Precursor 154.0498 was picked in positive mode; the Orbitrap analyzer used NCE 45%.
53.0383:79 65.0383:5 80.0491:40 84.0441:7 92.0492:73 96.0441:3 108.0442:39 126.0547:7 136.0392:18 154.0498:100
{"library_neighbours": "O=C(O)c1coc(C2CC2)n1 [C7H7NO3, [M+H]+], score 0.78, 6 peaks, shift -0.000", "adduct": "[M+H]+", "neutral_mass": "153.0426", "candidate_formulas": "C7H7NO3 (-0.5 ppm), C5H9F2NS (+1.0 ppm)", "formula": "C7H7NO3", "fragments": "108.0442 C6H6NO+, 92.0492 C6H6N+, 80.0491 C5H6N+", "groups": "carboxylic acid, pyridine", "smiles": "O=C(O)c1c[nH]cc(C)c1=O"}
